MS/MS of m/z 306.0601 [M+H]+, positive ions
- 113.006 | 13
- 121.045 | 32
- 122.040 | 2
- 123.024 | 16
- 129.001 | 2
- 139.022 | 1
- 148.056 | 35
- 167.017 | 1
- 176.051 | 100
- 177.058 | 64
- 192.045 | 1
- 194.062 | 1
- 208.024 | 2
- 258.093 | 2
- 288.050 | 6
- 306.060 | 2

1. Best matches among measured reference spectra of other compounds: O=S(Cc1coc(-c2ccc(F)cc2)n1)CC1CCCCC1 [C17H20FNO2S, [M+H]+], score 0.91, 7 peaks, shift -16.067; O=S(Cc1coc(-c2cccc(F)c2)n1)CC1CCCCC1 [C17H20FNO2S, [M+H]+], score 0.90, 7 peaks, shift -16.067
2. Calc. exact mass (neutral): 305.0522
3. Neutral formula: C15H12FNO3S
4. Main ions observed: 288.050 C15H11FNO2S+; 176.051 C10H7FNO+; 148.056 C9H7FN+; 113.006 C5H5OS+
5. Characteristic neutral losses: H2O (water) to 288.050
6. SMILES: Cc1occc1S(=O)Cc1coc(-c2ccc(F)cc2)n1
7. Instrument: Bruker timsTOF Pro 2
8. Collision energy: 20 eV
9. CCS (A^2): 164.3
